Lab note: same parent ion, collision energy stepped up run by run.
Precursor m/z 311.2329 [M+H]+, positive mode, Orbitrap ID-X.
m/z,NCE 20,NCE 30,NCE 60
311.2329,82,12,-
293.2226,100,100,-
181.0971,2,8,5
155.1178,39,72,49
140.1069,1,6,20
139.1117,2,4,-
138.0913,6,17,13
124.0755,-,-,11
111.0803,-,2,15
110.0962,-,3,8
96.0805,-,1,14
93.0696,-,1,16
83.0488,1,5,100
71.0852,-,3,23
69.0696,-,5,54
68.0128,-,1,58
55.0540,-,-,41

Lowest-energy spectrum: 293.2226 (C17H29N2O2+) on top. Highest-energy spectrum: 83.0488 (C5H7O+) on top.
Question: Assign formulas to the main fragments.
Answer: 293.2226 C17H29N2O2+; 155.1178 C8H15N2O+; 140.1069 C8H14NO+; 138.0913 C8H12NO+; 124.0755 C7H10NO+; 111.0803 C7H11O+; 96.0805 C6H10N+; 93.0696 C7H9+
Question: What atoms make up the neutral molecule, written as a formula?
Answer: C17H30N2O3
Question: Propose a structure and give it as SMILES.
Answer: O=C1C=C(NNC(=O)CCC(O)CCCCC)CC(C)(C)C1
